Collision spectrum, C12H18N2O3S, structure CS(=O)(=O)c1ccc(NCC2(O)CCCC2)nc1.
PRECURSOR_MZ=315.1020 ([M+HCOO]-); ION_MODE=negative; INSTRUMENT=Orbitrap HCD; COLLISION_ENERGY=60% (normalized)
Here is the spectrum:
strong (>30%): 44.9978 63.9620 [O2S-] 78.9854 [CH3O2S-]
medium (5-30%): 122.0482 156.0122 [C6H6NO2S-] 170.0150 [C6H6N2O2S-] 171.0229 [C6H7N2O2S-] 185.0385 [C7H9N2O2S-]
weak (<5%): 106.0532 [C6H6N2-] 155.9993 [C5H4N2O2S-] 158.0276 [C6H8NO2S-]
